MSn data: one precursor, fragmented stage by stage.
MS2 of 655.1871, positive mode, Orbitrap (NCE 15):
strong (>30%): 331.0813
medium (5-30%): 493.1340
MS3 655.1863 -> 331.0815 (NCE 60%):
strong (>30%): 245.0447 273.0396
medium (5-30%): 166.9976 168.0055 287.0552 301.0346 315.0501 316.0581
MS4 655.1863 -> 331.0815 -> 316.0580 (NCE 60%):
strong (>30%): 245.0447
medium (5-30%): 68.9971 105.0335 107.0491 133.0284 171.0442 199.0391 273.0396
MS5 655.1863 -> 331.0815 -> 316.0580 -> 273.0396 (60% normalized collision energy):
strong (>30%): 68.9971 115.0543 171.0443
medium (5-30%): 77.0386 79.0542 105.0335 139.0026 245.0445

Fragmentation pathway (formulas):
C29H35O17+ -(C12H20O10)-> C17H15O7+ -(CH3)-> C16H12O7+ -(C2H3O)-> C14H9O6+
ADDUCT	[M+H]+
FORMULA	C29H34O17
SMILES	COc1cc2occ(-c3ccc(OC4OC(COC5OC(CO)C(O)C(O)C5O)C(O)C(O)C4O)c(O)c3)c(=O)c2c(OC)c1O
